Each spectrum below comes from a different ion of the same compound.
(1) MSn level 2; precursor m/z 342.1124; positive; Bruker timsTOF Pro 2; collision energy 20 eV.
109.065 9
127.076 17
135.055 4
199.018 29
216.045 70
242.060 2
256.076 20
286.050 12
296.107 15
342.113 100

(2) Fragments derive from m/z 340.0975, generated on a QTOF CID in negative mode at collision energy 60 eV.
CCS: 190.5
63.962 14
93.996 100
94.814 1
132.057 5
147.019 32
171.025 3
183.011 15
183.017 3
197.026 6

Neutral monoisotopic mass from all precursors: 341.1051 from 342.1124 as [M+H]+, 341.1048 from 340.0975 as [M-H]-.
Q: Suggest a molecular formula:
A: C14H19N3O5S
Q: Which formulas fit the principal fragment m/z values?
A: from the [M-H]- precursor, 93.996 CH4NO2S-, 63.962 O2S-
Q: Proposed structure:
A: CNS(=O)(=O)c1ccc(C(=O)NC2(C)CC(C)(C)OC2=O)cn1
